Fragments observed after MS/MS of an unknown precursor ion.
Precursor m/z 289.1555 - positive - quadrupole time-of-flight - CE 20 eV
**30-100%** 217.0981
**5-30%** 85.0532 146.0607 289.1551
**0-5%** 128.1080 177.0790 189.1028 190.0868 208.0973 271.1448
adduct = [M+H]+
formula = C16H20N2O3
smiles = CC1(C)COCCN1C(=O)COc1ccc(CC#N)cc1
